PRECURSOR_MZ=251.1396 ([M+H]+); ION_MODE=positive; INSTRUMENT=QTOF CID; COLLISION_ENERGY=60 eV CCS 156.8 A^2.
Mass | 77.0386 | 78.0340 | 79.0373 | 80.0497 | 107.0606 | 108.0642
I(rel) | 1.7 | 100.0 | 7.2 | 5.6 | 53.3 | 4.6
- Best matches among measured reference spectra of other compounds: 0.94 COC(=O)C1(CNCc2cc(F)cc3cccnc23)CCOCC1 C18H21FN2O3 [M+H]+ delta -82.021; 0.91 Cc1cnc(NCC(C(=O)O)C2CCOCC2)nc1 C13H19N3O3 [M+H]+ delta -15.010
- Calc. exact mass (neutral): 250.1317
- Anyone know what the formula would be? C13H18N2O3
- Putative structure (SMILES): O=C(O)C(CNc1ccccn1)C1CCOCC1
- Common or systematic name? 2-(oxan-4-yl)-3-[(pyridin-2-yl)amino]propanoic acid
